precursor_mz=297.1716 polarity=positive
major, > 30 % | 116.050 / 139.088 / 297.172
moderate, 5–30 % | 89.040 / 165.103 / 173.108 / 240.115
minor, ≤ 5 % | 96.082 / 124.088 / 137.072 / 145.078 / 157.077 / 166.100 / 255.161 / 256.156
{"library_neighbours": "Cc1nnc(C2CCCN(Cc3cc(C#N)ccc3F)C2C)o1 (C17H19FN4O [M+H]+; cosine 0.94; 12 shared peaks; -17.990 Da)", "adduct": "[M+H]+", "formula": "C17H20N4O", "fragments": "240.115 C14H14N3O+; 173.108 C11H13N2+; 139.088 C7H11N2O+; 116.050 C8H6N+; 89.040 C7H5+", "rdbe": "10", "smiles": "Cc1nnc(C2CCCN(Cc3ccccc3C#N)C2C)o1", "instrument": "Bruker timsTOF Pro 2", "collision_energy": "20/40/60 eV combined", "ccs": "170.2"}
